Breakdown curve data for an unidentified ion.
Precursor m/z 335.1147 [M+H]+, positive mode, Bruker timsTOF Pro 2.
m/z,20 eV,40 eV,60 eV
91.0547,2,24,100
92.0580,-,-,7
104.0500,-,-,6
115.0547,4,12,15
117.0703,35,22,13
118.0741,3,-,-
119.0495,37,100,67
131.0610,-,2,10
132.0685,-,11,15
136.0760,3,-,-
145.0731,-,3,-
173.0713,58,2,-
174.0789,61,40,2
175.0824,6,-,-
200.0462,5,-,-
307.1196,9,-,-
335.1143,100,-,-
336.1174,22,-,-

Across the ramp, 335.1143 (C18H15N4O3+) is the base peak at the low end and 91.0547 (C7H7+) at the high end.
{"fragments": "174.0789 C10H10N2O+, 173.0713 C10H9N2O+, 132.0685 C8H8N2+, 91.0547 C7H7+", "formula": "C18H14N4O3", "smiles": "Cc1cccc(-c2nnc(COc3cccc(-c4nnco4)c3)o2)c1"}
